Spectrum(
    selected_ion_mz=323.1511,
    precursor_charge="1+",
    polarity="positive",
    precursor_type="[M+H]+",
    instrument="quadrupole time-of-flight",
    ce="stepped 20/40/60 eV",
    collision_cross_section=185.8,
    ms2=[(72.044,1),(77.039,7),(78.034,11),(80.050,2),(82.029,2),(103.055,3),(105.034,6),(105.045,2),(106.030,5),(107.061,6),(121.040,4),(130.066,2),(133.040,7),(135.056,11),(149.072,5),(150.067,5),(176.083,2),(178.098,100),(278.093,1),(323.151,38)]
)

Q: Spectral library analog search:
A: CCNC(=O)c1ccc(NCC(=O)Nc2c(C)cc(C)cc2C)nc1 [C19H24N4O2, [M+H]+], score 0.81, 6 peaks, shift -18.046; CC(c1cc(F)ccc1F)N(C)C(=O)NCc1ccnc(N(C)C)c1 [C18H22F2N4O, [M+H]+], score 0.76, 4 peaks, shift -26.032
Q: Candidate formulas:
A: C12H23ClF4N2O (+1.0 ppm), C16H23N2O3P (-2.5 ppm), C18H18N4O2 (+2.6 ppm), C9H21F3N4O5 (-8.0 ppm); 39 CHNOPSFCl formulas within 10 ppm
Q: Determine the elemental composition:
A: C18H18N4O2
Q: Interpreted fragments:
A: 178.098 C9H12N3O+; 135.056 C7H7N2O+; 78.034 C5H4N+
Q: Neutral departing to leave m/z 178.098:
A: C9H7NO
Q: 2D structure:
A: CCNC(=O)c1ccc(NCc2cc(-c3ccccc3)on2)nc1
